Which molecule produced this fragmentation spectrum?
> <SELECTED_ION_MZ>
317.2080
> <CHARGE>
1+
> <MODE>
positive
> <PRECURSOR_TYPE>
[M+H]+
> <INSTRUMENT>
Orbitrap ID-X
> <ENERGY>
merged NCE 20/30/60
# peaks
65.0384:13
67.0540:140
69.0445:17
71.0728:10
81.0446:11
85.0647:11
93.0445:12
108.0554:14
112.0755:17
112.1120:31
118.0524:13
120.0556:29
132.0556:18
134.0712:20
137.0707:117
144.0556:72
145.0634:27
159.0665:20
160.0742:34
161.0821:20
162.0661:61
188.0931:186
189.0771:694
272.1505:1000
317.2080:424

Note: [M+H]+ assumed; M = 317.2080 - 1.0073 = 316.2007 Da.
Tolerance 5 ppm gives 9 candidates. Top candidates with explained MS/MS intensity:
C16H32N2S2 +0.1 ppm, 74%
C16H24N6O -1.4 ppm, 100%
C8H26ClFN10 -2.3 ppm, 66%
For C16H24N6O, m/z 188.0931 corresponds to C9H10N5+; C16H32N2S2 offers no such fragment.
Best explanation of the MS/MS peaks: C16H24N6O (-1.4 ppm, RDBE 8).
Can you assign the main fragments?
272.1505 C14H18N5O+, loss of dimethylamine or ethylamine (C2H7N)
189.0771 C9H9N4O+, loss of C7H16N2
188.0931 C9H10N5+, loss of C7H15NO
162.0661 C8H8N3O+, loss of C8H17N3
144.0556 C8H6N3+, loss of C8H19N3O
137.0707 C7H9N2O+, loss of C9H16N4
67.0540 C5H7+, loss of C11H18N6O
Likely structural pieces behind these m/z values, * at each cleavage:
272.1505 *C1CCCC1NC(=O)c1c(C)nn(C)c1-n1cccn1
189.0771 *C(=O)c1c(C)nn(C)c1-n1cccn1
67.0540 *C1CCCC1*
Result: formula C16H24N6O, SMILES Cc1nn(C)c(-n2cccn2)c1C(=O)NC1CCCC1N(C)C
FYI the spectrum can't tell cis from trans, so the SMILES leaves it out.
